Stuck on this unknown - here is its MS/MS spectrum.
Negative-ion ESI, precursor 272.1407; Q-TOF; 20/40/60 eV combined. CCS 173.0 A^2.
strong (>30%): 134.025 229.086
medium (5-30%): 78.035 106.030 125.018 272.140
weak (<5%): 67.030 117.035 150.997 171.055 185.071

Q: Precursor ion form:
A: [M-H]-
Q: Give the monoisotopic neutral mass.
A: 273.1477
Q: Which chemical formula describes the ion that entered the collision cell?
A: C15H18N3O2-
Q: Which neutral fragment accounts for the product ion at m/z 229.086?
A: C3H7
Q: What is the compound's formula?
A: C15H19N3O2
Q: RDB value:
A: 8
Q: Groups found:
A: amide; benzene ring; pyrazole
Q: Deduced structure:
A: CC(C)Oc1ccc(NC(=O)CCn2cccn2)cc1
